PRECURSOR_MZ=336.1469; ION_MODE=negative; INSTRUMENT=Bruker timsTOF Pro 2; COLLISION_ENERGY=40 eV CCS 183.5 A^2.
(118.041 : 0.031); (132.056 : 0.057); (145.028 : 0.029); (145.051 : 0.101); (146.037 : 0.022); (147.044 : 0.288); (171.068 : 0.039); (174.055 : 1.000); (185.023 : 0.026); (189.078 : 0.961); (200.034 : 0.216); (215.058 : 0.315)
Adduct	[M-H]-
Formula	C18H19N5O2
Precursor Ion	C18H18N5O2-
Fragments	215.058 C10H7N4O2-, 200.034 C9H4N4O2-, 189.078 C9H9N4O-, 171.068 C9H7N4-, 145.051 C7H5N4-, 118.041 C6H4N3-
Groups	amide, benzene ring, pyridine
Smiles	O=C(c1ccc2nncn2c1)N(C)CC(=O)Nc1cc(C)ccc1C
